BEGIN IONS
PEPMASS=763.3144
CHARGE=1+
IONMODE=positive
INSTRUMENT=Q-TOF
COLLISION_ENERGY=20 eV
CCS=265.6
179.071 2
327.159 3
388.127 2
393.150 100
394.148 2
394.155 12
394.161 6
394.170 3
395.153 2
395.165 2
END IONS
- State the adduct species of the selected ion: [2M+Na]+
- Chemical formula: C17H21F3N4O2
